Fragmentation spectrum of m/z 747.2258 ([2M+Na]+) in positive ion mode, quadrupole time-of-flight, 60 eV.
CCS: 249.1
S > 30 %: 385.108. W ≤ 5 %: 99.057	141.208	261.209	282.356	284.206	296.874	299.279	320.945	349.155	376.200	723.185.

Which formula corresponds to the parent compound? C20H15FN4O2. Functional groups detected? lactam, benzene ring, aryl fluoride. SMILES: CC12CCC(=O)N1c1ccccc1-c1nc(=O)c(-c3ccc(F)cc3)nn12.
